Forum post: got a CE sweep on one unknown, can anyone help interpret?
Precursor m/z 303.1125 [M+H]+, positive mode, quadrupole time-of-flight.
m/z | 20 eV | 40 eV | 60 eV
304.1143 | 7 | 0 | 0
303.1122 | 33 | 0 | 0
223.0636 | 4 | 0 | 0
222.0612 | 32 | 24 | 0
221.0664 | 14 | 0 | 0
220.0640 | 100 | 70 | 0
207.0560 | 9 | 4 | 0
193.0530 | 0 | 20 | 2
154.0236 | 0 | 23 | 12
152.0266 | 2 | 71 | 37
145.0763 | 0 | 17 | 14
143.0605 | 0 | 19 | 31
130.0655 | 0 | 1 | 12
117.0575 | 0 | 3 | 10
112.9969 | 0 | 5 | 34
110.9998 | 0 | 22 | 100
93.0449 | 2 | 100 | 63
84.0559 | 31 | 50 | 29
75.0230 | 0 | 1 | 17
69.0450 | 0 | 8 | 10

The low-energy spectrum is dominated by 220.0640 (C11H11ClN3+), the high-energy spectrum by 110.9998 (C6H4Cl+).
FORMULA: C14H15ClN6
SMILES: Cc1c(NCc2ncnn2C)cnn1-c1cccc(Cl)c1
